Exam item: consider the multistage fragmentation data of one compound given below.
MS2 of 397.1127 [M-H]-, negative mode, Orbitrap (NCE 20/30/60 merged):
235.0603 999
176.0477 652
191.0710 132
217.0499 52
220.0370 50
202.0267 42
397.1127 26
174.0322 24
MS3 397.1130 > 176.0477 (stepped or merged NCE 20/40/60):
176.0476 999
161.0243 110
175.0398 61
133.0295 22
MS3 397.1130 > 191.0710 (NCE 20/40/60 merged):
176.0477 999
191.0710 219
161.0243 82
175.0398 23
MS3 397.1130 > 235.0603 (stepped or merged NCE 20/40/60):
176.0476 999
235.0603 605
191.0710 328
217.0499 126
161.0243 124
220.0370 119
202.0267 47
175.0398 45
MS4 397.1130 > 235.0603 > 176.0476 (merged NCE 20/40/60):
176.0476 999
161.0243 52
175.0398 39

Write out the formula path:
C18H21O10- -(C8H13O7)-> C10H8O3-
C18H21O10- -(C7H10O7)-> C11H11O3-
C18H21O10- -(C6H10O5)-> C12H11O5- -(C2H3O2)-> C10H8O3-
FORMULA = C18H22O10
SMILES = COc1cc2occc2c(OC2OC(CO)C(O)C(O)C2O)c1CCC(=O)O
